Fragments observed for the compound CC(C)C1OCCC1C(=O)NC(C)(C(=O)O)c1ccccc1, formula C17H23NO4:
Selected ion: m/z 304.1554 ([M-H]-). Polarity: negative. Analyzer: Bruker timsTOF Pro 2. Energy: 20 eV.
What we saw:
mz | 95.086 | 230.157 | 242.155 | 260.166
Abundance | 0.029 | 0.336 | 0.283 | 1.000
CCS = 244.7
